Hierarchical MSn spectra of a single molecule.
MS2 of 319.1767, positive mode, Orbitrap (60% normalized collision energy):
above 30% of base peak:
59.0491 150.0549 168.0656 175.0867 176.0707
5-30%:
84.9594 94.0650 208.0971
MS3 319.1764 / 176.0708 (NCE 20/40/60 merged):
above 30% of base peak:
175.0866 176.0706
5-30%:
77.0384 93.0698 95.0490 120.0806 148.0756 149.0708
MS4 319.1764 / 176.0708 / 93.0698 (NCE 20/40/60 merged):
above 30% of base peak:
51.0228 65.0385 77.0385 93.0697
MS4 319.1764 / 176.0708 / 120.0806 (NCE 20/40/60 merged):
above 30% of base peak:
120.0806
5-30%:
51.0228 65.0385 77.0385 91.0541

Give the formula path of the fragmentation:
C16H23N4O3+, minus C6H13N3O gives C10H10NO2+, minus C2O2 gives C8H10N+
adduct: [M+H]+
formula: C16H22N4O3
smiles: COCCn1c(C)cc(C)c(C(=O)NCCn2cccn2)c1=O
